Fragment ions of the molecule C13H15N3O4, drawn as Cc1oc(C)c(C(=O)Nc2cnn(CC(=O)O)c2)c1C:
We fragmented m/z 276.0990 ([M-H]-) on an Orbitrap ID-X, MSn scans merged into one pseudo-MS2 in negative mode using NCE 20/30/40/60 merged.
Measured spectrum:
|| peak_mz || RA || Annotation ||
|| 41.998 || 21.5 || CNO- ||
|| 96.056 || 4.6 || C4H6N3- ||
|| 109.066 || 28.4 || C7H9O- ||
|| 152.071 || 8.7 || C8H10NO2- ||
|| 205.098 || 9.1 ||  ||
|| 217.085 || 18.4 || C11H11N3O2- ||
|| 232.109 || 100.0 || C12H14N3O2- ||
|| 276.098 || 17.1 || C13H14N3O4- ||
